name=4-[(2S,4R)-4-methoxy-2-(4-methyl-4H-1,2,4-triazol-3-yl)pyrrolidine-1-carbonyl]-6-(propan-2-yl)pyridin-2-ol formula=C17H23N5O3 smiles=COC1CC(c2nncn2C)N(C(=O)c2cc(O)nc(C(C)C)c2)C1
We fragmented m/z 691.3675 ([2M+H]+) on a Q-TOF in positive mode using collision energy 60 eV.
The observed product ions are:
346.1876; 953 C17H24N5O3+ / 263.1398; 999 C14H19N2O3+ / 247.1193; 224 / 237.1262; 40 / 231.1134; 814 C13H15N2O2+ / 164.0712; 660 C9H10NO2+ / 134.0719; 20 C7H8N3+ / 110.0719; 39 C5H8N3+ / 108.0810; 30 C7H10N+ / 84.0567; 70 C3H6N3+
CCS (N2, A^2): 252.4
